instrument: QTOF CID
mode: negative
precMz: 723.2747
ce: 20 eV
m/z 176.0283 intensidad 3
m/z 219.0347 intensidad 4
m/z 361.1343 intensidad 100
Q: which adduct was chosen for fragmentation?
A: [2M-H]-
Q: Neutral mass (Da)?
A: 362.1413
Q: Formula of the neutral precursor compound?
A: C17H22N4O3S
Q: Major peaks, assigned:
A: 361.1343 C17H21N4O3S-, 219.0347 C9H7N4OS-
Q: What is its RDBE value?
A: 9
Q: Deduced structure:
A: CCC(CC)(CC(=O)OC)NC(=O)Nc1nc(-c2ccccc2)ns1
